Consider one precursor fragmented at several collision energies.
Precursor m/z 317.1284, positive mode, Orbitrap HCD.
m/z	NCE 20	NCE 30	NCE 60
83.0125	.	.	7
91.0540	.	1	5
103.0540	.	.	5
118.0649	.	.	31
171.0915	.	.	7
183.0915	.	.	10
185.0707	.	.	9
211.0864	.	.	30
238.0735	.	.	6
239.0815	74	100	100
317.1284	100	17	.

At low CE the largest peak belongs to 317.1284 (C20H17N2O2+); by high CE, 239.0815 (C14H11N2O2+) is largest.
1. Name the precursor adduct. [M+H]+
2. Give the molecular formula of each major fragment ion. 239.0815 C14H11N2O2+; 211.0864 C13H11N2O+; 183.0915 C12H11N2+
3. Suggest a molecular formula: C20H16N2O2
4. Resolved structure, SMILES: C(#N)c1c(O)c(Cc2ccccc2)c(=O)n(-c2ccccc2)c1C
